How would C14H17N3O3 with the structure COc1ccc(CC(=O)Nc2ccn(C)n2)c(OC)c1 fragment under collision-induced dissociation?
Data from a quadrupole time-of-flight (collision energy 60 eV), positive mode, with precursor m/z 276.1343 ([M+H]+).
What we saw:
(65.039, 10)
(77.039, 55)
(78.047, 45)
(81.045, 7)
(83.048, 5)
(91.055, 100)
(98.072, 20)
(106.042, 15)
(121.066, 72)
(151.076, 5)
